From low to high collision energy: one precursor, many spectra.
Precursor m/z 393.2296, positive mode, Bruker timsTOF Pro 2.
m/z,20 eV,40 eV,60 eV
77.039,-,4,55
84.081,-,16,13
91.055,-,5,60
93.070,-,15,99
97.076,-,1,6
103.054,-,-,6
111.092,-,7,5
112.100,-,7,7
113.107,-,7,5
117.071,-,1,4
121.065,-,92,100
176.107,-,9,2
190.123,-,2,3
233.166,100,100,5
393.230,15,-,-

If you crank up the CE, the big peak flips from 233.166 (C14H21N2O+) to 121.065 (C8H9O+).
ADDUCT: [M+H]+
FRAGMENTS: 233.166 C14H21N2O+, 121.065 C8H9O+, 93.070 C7H9+, 91.055 C7H7+, 84.081 C5H10N+, 77.039 C6H5+
FORMULA: C23H28N4O2
SMILES: Cc1ccc(-c2noc(C(C)N3CCN(Cc4ccc(CO)cc4)CC3)n2)cc1
